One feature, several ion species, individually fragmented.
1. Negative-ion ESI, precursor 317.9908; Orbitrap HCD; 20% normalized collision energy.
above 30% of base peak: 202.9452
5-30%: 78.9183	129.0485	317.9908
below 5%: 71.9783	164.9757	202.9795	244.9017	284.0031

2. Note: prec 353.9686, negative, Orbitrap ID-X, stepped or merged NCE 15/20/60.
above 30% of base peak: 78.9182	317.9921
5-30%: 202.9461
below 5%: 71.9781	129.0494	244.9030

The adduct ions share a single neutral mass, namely 318.9981 from 317.9908 as [M-H]-; 318.9992 from 353.9686 as [M+Cl]-.
{"formula": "C10H14BrN3O2S", "fragments": "from the [M+Cl]- precursor, 317.9921 C10H13BrN3O2S-, 202.9461 C5H4BrN2O2-, 78.9182 Br-, 71.9781 CN2S-", "smiles": "CC(C)CNC(=S)NNC(=O)c1ccc(Br)o1", "name": "2-(5-bromo-2-furoyl)-N-isobutylhydrazinecarbothioamide"}
